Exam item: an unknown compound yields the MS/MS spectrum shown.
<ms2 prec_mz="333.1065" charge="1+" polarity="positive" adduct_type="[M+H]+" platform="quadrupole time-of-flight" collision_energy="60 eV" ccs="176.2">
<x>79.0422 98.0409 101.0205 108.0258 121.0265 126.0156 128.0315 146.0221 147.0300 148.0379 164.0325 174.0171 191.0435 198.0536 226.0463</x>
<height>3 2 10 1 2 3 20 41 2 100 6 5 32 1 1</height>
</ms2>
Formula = C14H15F3N2O4
Smiles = c1(C(=O)NC2(CC(=O)O)CCOCC2)cncc(C(F)(F)F)c1
